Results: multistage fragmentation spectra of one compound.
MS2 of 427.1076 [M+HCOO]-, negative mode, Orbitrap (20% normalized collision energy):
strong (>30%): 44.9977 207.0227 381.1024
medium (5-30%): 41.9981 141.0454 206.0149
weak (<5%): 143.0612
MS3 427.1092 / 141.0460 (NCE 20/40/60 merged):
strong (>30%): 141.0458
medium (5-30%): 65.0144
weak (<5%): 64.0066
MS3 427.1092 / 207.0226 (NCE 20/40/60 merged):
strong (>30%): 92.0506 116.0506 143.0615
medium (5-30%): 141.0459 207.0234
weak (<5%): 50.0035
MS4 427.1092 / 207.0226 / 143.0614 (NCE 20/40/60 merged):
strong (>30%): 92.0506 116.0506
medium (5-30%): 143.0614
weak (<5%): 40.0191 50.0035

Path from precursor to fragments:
C20H19N4O5S-, minus C11H14N2O5S gives C9H5N2-
C20H19N4O5S-, minus C11H12N2O3 gives C9H7N2O2S-, minus O2S gives C9H7N2-
Question: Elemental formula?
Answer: C19H18N4O3S
Question: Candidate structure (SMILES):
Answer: NC(=O)C1CCN(S(=O)(=O)c2cnn(-c3ccccc3)c2)c2ccccc21
